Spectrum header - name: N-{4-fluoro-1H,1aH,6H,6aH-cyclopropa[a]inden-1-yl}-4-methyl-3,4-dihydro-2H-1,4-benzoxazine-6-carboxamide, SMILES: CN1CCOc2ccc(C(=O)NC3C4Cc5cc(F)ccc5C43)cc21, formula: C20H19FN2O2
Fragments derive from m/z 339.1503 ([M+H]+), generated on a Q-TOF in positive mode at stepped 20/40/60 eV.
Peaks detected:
INTENSE [> 30 %] | 147.061 [C10H8F+] / 148.076 / 176.071 [C10H10NO2+]
MODERATE [5–30 %] | 120.045 [C7H6NO+] / 127.055 / 133.053 / 146.053 [C10H7F+]
FAINT [≤ 5 %] | 77.039 [C6H5+] / 92.050 / 162.092 / 339.151 [C20H20FN2O2+]
CCS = 267.0
